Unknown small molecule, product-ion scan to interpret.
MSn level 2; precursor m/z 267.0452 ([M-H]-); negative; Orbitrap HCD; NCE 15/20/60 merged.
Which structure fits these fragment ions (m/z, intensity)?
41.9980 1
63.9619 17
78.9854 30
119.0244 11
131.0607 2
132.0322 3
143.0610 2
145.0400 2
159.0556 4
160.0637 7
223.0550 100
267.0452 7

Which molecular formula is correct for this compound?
C11H12N2O4S
Enter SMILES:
CS(=O)(=O)c1ncc(C#CCCCC(=O)O)cn1
Known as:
6-(2-(Methylsulfonyl)pyrimidin-5-yl)hex-5-ynoic acid
